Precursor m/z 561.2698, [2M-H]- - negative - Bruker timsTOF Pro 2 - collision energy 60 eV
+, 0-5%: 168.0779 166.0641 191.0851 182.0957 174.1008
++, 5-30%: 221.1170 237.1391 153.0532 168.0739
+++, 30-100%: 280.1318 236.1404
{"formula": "C13H19N3O4", "groups": "carboxylic acid; methoxy; aniline nitrogen; piperidine; pyrimidine", "smiles": "COCc1nc(OC)cc(N2CCC(C(=O)O)CC2)n1"}
